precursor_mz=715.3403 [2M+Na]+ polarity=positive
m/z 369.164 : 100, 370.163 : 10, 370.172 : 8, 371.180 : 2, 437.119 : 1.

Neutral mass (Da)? 346.1753
Assigned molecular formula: C16H22N6O3
Instrument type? Bruker timsTOF Pro 2
Collision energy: 40 eV
CCS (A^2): 245.7
